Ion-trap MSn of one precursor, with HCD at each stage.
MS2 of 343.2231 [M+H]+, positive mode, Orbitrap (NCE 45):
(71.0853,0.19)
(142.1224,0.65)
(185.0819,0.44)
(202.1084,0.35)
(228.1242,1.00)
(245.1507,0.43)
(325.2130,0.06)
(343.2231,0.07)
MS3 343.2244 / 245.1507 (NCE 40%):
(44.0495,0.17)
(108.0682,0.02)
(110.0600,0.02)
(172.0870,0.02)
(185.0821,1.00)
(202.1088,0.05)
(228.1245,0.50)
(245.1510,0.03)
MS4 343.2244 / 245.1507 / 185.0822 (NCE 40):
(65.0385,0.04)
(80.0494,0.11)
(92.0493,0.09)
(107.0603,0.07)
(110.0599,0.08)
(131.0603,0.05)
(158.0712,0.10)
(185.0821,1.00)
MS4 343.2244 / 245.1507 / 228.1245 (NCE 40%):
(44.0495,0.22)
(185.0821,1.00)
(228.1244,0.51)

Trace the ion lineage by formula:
C18H27N6O+, minus C6H10O gives C12H17N6+, minus C2H8N2 gives C10H9N4+
C18H27N6O+, minus C6H10O gives C12H17N6+, minus H3N gives C12H14N5+
Neutral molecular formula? C18H26N6O. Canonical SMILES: CCC(CC)C(=O)NCCNc1ccc(Nc2cccc(C)n2)nn1.
